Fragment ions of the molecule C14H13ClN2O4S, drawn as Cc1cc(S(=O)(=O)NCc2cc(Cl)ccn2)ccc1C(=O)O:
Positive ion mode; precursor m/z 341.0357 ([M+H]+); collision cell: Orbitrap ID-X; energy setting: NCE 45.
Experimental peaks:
strong (>30%): 79.0539 141.0211 144.0208
medium (5-30%): 90.0335 95.0488 109.0645 126.0102 135.0437 153.0543 163.0499 170.9776 180.0112
